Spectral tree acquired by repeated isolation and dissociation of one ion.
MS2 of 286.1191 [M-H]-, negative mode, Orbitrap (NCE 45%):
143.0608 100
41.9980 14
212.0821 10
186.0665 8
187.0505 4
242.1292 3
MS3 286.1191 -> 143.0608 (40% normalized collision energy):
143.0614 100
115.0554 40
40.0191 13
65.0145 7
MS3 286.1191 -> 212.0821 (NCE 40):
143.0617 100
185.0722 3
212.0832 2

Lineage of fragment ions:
C15H16N3O3- -(C6H9NO3)-> C9H7N2-
C15H16N3O3- -(C3H6O2)-> C12H10N3O-
Formula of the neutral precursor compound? C15H17N3O3. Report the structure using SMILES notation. O=C(O)CCCCNC(=O)c1ccc(-c2ccn[nH]2)cc1.
